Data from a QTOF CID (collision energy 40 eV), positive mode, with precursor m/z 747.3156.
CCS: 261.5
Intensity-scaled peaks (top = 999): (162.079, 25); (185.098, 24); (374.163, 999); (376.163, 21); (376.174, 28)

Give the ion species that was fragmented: [2M+H]+. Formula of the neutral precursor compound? C21H19N5O2. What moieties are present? amide; methoxy; benzene ring; pyridine. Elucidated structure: COc1ccc2cc(C(C)C(=O)Nc3nnc(-c4ccccn4)[nH]3)ccc2c1.
